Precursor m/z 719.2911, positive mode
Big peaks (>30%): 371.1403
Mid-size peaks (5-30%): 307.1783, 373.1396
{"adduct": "[2M+Na]+", "formula": "C18H24N2O3S", "precursor_ion": "C36H48N4NaO6S2+", "fragments": "307.1783 C18H24N2NaO+", "smiles": "CC1(C)C2CCC13CS(=O)(=O)N(Cc1cccc(C(N)=O)c1)C3C2", "instrument": "Bruker timsTOF Pro 2", "collision_energy": "20/40/60 eV combined", "ccs": "258.2"}
